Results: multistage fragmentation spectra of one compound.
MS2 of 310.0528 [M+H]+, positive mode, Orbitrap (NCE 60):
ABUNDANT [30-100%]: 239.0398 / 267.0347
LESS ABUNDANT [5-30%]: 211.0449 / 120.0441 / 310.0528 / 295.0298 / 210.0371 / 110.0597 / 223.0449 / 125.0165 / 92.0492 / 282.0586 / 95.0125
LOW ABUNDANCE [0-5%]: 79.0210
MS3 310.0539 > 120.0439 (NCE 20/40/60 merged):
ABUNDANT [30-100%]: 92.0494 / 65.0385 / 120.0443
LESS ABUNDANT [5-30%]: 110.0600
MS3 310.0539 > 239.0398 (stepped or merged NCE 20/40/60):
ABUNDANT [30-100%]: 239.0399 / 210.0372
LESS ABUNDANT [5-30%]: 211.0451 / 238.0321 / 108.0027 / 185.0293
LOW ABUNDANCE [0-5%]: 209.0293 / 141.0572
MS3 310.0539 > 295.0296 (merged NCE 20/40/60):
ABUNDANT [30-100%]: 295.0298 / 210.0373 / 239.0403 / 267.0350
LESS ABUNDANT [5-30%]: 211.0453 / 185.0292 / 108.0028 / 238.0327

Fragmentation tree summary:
C17H12NO3S+ -(CH3)-> C16H9NO3S+
State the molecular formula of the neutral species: C17H11NO3S
Which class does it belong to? Coumarins and derivatives
Report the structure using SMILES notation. COc1ccc2oc(=O)c(-c3nc4ccccc4s3)cc2c1
